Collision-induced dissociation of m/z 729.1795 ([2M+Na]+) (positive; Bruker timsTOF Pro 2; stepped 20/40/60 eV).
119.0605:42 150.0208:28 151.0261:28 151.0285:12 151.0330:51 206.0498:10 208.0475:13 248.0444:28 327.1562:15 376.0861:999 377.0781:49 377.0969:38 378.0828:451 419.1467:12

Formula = C16H20ClN3O2S
Smiles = CCn1ccnc1SC(C)C(=O)Nc1cc(C)c(Cl)cc1OC
